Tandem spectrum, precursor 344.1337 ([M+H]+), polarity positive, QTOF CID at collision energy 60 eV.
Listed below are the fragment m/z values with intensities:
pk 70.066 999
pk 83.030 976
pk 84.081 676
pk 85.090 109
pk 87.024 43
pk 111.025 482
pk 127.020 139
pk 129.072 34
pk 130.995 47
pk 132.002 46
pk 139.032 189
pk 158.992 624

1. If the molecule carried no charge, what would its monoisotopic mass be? 343.1254
2. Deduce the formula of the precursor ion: C16H23FNO4S+
3. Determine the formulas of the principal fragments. 158.992 C6H4FO2S+, 111.025 C6H4FO+, 85.090 C5H11N+, 84.081 C5H10N+, 83.030 C5H4F+, 70.066 C4H8N+
4. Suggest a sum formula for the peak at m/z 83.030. C5H4F+
5. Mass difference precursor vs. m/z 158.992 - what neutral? C10H19NO2
6. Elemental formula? C16H22FNO4S
7. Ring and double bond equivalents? 6
8. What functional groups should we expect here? sulfonamide, benzene ring, aryl fluoride
9. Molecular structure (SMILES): CCN(C1CC1)S(=O)(=O)c1ccc(OC2CCOCC2)c(F)c1
